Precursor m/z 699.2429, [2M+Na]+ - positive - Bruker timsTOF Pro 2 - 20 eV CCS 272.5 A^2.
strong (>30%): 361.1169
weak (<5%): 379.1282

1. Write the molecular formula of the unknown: C19H18N2O4
2. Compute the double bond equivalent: 12
